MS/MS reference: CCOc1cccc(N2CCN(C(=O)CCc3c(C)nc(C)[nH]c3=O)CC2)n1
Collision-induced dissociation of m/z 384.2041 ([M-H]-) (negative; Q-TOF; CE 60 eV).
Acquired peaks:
strong (>30%): 135.0566 [C7H7N2O-] 149.0725 [C8H9N2O-] 162.0442
medium (5-30%): 109.0411 [C5H5N2O-] 123.0561 [C6H7N2O-] 136.0656 175.0511 [C9H7N2O2-] 177.0677 [C9H9N2O2-]
weak (<5%): 66.0364 [C4H4N-] 107.0606 [C6H7N2-]
CCS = 199.1
